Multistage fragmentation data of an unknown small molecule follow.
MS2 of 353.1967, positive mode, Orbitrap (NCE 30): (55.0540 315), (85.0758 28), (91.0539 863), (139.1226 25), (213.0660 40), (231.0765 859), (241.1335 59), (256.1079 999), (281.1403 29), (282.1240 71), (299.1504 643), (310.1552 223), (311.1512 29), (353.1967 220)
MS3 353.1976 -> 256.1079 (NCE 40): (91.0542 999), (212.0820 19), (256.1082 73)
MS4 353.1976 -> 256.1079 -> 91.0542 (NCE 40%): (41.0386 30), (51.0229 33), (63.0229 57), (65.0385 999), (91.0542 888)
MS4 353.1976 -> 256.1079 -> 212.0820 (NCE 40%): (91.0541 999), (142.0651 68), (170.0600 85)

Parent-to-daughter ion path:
C20H25N4O2+ -(C6H11N)-> C14H14N3O2+ -(C7H7N3O2)-> C7H7+
C20H25N4O2+ -(C6H11N)-> C14H14N3O2+ -(C2H4O)-> C12H10N3O+
1. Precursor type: [M+H]+
2. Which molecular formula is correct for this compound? C20H24N4O2
3. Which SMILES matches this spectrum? O=C(c1cnc(OCc2ccccc2)cn1)N1CCN(CC2CC2)CC1
